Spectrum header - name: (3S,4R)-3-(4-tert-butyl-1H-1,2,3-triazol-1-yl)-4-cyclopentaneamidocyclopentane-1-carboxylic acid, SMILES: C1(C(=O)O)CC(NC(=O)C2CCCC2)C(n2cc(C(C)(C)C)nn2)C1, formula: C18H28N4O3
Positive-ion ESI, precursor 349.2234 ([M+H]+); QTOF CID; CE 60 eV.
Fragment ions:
69.071 (3, C5H9+), 80.050 (3, C5H6N+), 82.066 (100, C5H8N+), 98.097 (4, C6H12N+), 110.061 (2, C6H8NO+), 111.080 (7, C7H11O+), 126.103 (43, C6H12N3+), 128.071 (26, C6H10NO2+)
CCS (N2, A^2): 184.4
